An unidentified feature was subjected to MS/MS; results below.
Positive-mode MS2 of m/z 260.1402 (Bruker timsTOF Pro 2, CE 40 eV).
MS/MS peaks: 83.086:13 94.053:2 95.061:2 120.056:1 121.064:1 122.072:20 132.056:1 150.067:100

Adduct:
[M+H]+
Chemical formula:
C14H17N3O2
Suggested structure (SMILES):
c1cc2c(cn1)NC(=O)CN2C(=O)C1CCCCC1
